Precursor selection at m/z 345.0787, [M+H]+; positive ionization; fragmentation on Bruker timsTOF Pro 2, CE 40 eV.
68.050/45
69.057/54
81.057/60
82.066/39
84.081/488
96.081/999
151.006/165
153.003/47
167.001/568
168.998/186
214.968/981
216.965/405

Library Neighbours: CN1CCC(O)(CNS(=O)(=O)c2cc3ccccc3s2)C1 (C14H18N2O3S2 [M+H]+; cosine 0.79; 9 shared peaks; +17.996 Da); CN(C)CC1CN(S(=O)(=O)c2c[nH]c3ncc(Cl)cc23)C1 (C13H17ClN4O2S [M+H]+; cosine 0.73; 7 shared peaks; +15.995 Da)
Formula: C13H17ClN4O3S
Fragments: 214.968 C7H4ClN2O2S+; 151.006 C7H4ClN2+; 96.081 C6H10N+; 84.081 C5H10N+; 82.066 C5H8N+; 81.057 C5H7N+; 69.057 C4H7N+; 68.050 C4H6N+
Smiles: CN1CCC(O)(CNS(=O)(=O)c2c[nH]c3ncc(Cl)cc23)C1
Name: 5-chloro-N-[(3-hydroxy-1-methylpyrrolidin-3-yl)methyl]-1H-pyrrolo[2,3-b]pyridine-3-sulfonamide
